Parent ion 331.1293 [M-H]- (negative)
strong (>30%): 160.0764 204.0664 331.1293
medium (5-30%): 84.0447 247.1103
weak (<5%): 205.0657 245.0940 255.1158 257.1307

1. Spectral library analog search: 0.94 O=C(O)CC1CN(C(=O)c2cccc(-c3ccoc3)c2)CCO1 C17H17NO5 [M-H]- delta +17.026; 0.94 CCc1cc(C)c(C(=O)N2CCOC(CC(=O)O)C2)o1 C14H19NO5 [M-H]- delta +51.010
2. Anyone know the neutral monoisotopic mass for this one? 332.1372
3. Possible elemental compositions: C17H20N2O5 (-1.9 ppm), C10H20N8O3S (-4.0 ppm), C10H26ClN4O4P (-4.3 ppm), C13H24N4O2S2 (+7.6 ppm); 58 CHNOPSFCl formulas within 10 ppm
4. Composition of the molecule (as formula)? C17H20N2O5
5. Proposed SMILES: O=C(O)CC1CN(C(=O)c2cccc(N3CCCC3=O)c2)CCO1
6. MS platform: Bruker timsTOF Pro 2
7. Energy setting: 20/40/60 eV combined
8. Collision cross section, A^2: 187.0
